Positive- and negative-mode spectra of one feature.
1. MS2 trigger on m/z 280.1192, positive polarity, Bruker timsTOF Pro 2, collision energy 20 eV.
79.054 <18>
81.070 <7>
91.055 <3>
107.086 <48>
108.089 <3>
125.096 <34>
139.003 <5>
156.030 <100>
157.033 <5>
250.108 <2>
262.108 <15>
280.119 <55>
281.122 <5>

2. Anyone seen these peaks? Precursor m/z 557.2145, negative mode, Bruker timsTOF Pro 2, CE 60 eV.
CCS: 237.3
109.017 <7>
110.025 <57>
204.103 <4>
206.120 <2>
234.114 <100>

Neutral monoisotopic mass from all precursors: 279.1119 from 280.1192 as [M+H]+; 279.1109 from 557.2145 as [2M-H]-.
1. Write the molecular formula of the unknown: C14H17NO5
2. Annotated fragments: from the [2M-H]- precursor, 234.114 C13H16NO3-; 204.103 C12H14NO2-; 110.025 C5H4NO2-; 109.017 C5H3NO2-
3. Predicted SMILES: C1CCC(NC(=O)c2ccc(C(=O)O)o2)C2CCOC12
